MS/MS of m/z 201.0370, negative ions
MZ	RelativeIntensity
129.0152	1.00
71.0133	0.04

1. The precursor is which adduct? [M-H]-
2. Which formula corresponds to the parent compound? C9H8F2O3
3. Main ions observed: 129.0152 C6H3F2O-; 71.0133 C3H3O2-
4. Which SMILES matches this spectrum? c1(F)cc(OC(C)C(=O)O)ccc1F
5. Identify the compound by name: 2-(3,4-difluorophenoxy)propanoic acid
6. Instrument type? Orbitrap ID-X
7. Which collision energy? NCE 20%
